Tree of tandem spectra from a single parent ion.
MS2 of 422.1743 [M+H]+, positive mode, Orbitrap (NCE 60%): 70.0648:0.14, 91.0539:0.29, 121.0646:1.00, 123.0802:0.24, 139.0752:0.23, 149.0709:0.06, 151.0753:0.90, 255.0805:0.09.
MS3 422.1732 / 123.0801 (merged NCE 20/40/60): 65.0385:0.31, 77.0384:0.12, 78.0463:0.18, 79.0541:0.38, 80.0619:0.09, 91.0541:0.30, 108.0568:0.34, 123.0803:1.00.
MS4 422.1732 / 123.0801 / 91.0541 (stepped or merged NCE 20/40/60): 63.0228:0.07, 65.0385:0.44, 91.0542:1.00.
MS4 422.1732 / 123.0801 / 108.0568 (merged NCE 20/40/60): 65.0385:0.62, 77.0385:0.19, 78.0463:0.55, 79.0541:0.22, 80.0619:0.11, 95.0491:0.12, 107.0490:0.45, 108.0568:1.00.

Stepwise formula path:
C20H28N3O5S+, minus C12H17N3O4S gives C8H11O+, minus CH4O gives C7H7+
C20H28N3O5S+, minus C12H17N3O4S gives C8H11O+, minus CH3 gives C7H8O+
1. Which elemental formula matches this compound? C20H27N3O5S
2. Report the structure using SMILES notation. COc1ccc(OC)c(CNC(=O)c2[nH]c(C)c(S(=O)(=O)N3CCCC3)c2C)c1
3. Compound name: N-[(2,5-DIMETHOXYPHENYL)METHYL]-3,5-DIMETHYL-4-(PYRROLIDINE-1-SULFONYL)-1H-PYRROLE-2-CARBOXAMIDE
